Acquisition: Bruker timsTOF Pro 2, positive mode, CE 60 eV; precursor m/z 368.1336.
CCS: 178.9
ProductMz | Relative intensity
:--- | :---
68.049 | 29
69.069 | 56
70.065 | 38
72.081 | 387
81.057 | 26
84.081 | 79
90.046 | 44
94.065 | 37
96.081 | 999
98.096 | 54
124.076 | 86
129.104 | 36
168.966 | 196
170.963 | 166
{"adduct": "[M+H]+", "formula": "C17H26BrN3O", "smiles": "CCCNC(=O)CN1CCC(NCc2ccccc2Br)CC1"}
